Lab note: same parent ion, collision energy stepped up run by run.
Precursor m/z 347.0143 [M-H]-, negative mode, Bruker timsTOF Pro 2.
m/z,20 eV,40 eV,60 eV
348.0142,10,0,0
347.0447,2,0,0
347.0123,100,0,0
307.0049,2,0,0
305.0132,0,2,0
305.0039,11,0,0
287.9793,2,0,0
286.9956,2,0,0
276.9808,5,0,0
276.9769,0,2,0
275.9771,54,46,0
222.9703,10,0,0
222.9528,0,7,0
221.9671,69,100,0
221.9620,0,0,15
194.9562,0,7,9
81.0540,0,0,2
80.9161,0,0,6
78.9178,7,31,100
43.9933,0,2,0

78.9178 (Br-) becomes the base peak at high energy, while 347.0123 (C14H12BrN4O2-) holds that role at low energy.
- What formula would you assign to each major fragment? 305.0039 C12H10BrN4O-; 275.9771 C11H7BrN3O-; 221.9671 C8H5BrN3-; 78.9178 Br-
- Which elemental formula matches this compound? C14H13BrN4O2
- Structure, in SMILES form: CC(=O)N1CC(C(=O)Nc2ccc3cc(Br)cnc3n2)C1
